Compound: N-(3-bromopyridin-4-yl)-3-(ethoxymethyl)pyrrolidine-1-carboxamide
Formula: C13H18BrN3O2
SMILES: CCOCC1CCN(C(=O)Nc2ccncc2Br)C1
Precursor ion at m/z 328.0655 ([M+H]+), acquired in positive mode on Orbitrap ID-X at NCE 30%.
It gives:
59.0492(5)
69.0698(4)
83.0491(3)
84.0808(29)
110.0601(3)
112.0757(15)
128.0707(6)
130.1227(77)
156.1020(9)
173.9551(10)
198.9503(100)
328.0657(3)
